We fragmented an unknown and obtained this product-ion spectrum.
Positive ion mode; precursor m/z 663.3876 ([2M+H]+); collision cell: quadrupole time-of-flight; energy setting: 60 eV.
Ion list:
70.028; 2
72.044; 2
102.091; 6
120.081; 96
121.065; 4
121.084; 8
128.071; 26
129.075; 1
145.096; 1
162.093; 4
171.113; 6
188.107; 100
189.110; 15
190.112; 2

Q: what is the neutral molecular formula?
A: C18H25N3O3
Q: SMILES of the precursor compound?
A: CC(NC(=O)N1CCOCC1C)c1ccc(NC(=O)C2CC2)cc1
